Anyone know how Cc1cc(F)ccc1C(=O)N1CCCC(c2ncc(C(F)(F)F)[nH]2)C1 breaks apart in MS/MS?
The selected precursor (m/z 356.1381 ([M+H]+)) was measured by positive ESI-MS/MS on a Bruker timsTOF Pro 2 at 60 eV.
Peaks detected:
**major, above 30% of base peak** 109.045 137.040
**moderate, 5-30%** 83.030
Ion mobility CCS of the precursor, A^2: 175.9
